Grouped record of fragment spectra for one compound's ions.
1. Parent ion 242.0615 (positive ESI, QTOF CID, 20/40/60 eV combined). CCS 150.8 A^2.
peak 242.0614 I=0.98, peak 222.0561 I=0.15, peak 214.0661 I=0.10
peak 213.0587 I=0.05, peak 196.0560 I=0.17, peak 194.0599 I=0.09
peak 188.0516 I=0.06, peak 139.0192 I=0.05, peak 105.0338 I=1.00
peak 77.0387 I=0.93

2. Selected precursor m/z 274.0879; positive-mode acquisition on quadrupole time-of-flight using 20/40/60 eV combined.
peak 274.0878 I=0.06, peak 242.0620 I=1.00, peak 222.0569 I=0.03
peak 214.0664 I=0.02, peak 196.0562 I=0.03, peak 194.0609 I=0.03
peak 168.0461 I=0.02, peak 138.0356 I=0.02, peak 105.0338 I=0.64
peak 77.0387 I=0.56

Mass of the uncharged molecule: 273.0804 from 242.0615 as [M+H-CH3OH]+; 273.0806 from 274.0879 as [M+H]+.
{"formula": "C15H12FNO3", "fragments": "from the [M+H-CH3OH]+ precursor, 222.0561 C14H8NO2+; 214.0661 C13H9FNO+; 196.0560 C13H7FN+; 105.0338 C7H5O+; 77.0387 C6H5+", "smiles": "COC(=O)c1ccc(F)c(NC(=O)c2ccccc2)c1"}
